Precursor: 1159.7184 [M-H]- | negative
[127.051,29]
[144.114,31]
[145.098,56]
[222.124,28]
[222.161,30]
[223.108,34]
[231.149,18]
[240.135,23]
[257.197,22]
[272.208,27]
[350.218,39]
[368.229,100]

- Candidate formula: C55H96N14O13
- Note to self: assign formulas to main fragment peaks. 240.135 C11H18N3O3-; 145.098 C6H13N2O2-; 144.114 C6H14N3O-
- Moieties: carboxylic acid, amide, primary amine, benzene ring
- Exam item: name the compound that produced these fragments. Gap19
- Can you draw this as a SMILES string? CCC(C)C(NC(=O)C(CCC(=O)O)NC(=O)C(NC(=O)C(CCC(N)=O)NC(=O)C(N)CCCCN)C(C)CC)C(=O)NC(CCCCN)C(=O)NC(CCCCN)C(=O)NC(Cc1ccccc1)C(=O)NC(CCCCN)C(=O)O
- MS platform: Orbitrap ID-X
- Collision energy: merged NCE 20/45/60
